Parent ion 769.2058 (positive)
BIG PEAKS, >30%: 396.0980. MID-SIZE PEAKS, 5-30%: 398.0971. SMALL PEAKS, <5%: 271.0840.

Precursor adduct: [2M+Na]+
Calculate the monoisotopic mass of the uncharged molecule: 373.1081
Assigned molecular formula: C20H20ClNO4
MS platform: Bruker timsTOF Pro 2
Energy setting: 40 eV
Collision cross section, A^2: 251.4
